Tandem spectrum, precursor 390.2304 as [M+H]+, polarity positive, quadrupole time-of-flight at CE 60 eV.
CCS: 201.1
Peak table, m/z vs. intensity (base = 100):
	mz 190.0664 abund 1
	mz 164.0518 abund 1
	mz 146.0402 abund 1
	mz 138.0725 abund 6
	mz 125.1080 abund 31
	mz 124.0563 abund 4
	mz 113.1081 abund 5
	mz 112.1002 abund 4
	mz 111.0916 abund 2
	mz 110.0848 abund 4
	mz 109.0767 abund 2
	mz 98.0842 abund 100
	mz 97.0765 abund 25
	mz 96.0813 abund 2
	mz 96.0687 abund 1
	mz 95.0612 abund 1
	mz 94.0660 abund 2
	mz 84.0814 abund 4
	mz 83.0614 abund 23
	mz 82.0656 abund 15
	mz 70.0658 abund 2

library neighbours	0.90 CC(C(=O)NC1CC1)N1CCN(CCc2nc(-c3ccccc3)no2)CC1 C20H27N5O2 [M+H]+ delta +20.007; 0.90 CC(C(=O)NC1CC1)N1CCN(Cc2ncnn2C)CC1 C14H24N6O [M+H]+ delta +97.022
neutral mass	389.2216
candidate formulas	C14H34Cl2FN7 (-1.4 ppm), C23H27N5O (+4.0 ppm), C13H33FN5O5P (+7.2 ppm); 45 CHNOPSFCl formulas within 10 ppm
formula	C23H27N5O
precursor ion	C23H28N5O+
fragments	84.0814 C5H10N+, 82.0656 C5H8N+
